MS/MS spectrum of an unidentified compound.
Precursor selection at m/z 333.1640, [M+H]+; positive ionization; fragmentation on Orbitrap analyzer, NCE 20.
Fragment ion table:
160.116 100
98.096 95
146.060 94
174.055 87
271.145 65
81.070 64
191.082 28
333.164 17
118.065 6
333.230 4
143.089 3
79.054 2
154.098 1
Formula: C18H24N2O2S
Rdbe: 8
Smiles: CCSC1CCCCN(C(=O)CN2C(=O)Cc3ccccc32)C1
